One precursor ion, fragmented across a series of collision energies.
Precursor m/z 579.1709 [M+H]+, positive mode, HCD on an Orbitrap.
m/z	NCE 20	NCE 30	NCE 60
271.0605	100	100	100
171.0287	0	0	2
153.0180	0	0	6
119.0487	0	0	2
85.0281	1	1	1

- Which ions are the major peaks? 271.0605 C15H11O5+
- What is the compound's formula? C27H30O14
- Which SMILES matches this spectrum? c12c(O)cc(OC3OC(CO)C(O)C(O)C3OC3OC(C)C(O)C(O)C3O)cc1oc(-c1ccc(O)cc1)cc2=O
- Give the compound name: Rhoifolin
